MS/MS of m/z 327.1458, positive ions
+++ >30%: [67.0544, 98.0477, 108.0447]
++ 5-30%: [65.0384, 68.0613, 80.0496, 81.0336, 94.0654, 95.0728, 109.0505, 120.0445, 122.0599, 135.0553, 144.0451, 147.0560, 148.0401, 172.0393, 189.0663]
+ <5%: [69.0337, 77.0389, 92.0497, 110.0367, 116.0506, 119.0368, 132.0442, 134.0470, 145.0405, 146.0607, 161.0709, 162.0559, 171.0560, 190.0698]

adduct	[M+H]+
formula	C17H18N4O3
smiles	Cc1nnc(COc2ccc(NC(=O)C3(C#N)CCCC3)cc2)o1
instrument	Bruker timsTOF Pro 2
collision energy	60 eV
ccs	174.5
